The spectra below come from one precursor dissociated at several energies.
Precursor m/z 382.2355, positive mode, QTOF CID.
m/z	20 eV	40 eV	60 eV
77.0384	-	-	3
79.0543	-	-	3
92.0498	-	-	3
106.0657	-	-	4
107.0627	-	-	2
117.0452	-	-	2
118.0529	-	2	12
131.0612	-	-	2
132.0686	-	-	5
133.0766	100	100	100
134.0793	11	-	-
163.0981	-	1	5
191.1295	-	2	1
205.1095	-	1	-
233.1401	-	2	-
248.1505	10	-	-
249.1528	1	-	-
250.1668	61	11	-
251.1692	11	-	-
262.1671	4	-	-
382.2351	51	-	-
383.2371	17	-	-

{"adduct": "[M+H]+", "fragments": "250.1668 C12H20N5O+; 133.0766 C8H9N2+; 118.0529 C7H6N2+", "formula": "C20H27N7O", "smiles": "CNC(=O)c1nc(C)c(C)c(N2CCC(NCc3cc(C#N)n(C)c3C)C2)n1"}
